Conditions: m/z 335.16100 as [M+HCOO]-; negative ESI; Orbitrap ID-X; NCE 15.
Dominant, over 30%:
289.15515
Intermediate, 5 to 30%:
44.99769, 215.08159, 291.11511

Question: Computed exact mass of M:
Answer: 290.1630
Question: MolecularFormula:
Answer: C16H22N2O3
Question: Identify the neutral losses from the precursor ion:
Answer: CH2O2 (formic acid from the adduct) to 289.15515
Question: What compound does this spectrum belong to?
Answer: Boc-d-tryptophanol
Question: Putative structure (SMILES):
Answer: CC(C)(C)OC(=O)NC(CO)Cc1c[nH]c2ccccc12
